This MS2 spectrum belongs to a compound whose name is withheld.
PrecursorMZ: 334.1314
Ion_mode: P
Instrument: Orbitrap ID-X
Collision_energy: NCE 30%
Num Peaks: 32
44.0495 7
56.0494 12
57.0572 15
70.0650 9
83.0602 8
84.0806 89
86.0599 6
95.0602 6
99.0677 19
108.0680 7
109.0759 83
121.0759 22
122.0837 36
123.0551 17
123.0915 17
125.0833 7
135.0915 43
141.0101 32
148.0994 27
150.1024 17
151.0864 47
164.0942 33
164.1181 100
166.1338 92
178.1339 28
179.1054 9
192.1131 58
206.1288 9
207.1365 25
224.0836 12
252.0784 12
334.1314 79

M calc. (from [M+H]+): 334.1314 - 1.0073 = 333.1241 Da
Accurate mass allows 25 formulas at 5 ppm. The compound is C17H20ClN3O2 (-0.8 ppm, 9 rings plus double bonds).
Fragment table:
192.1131 C10H14N3O+, loss of C7H7ClO
166.1338 C9H16N3+, loss of C8H5ClO2
164.1181 C9H14N3+, loss of C8H7ClO2
109.0759 C6H9N2+, loss of C11H12ClNO2
84.0806 C5H10N+, loss of C12H11ClN2O2; tetrahydropyridinium (piperidine type)
Fragment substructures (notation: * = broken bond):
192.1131 *C(=O)N1CCC(c2cnn(C)c2)CC1
166.1338 *N1CCC(c2cnn(C)c2)CC1
164.1181 *N1CCC(c2cnn(C)c2)CC1
84.0806 *C1CCN(*)CC1
Candidate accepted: Cn1cc(C2CCN(C(=O)COc3ccccc3Cl)CC2)cn1, C17H20ClN3O2.
